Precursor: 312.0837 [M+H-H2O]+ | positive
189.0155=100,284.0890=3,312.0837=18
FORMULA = C15H14F3NO4
SMILES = CC(O)(CNC(=O)c1ccc(OC(F)(F)F)cc1)c1ccco1
INSTRUMENT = Orbitrap ID-X
COLLISION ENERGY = 20% (normalized)
